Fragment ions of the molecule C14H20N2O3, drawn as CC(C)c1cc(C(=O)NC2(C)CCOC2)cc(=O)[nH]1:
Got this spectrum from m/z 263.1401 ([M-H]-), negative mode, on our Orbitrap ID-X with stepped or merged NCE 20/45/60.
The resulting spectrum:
41.9981 141 CNO-
94.0293 63 C5H4NO-
108.0452 44 C6H6NO-
108.0815 129 C7H10N-
136.0765 598 C8H10NO-
263.1400 999 C14H19N2O3-
